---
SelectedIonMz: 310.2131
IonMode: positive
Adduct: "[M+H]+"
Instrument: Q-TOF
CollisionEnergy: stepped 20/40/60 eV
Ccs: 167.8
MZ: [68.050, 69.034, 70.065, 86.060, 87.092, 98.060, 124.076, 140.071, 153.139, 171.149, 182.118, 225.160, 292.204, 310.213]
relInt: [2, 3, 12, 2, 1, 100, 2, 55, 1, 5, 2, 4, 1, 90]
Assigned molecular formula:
C16H27N3O3
Connectivity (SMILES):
O=C1CCCN1CCC(=O)N1CCN(C2CCCC2O)CC1
